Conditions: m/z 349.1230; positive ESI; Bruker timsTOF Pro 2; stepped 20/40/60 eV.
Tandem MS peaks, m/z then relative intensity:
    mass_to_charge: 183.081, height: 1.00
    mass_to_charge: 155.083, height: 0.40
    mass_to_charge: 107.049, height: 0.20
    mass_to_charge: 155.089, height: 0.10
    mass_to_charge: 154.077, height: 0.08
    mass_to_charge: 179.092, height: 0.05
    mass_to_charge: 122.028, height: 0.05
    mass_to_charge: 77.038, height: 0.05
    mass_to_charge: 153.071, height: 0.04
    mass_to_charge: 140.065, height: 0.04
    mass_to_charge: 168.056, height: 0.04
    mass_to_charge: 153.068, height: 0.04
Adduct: [M+H]+
Formula: C17H20N2O4S
Smiles: CN(CC(=O)NCc1ccc(Oc2ccccc2)cc1)S(C)(=O)=O
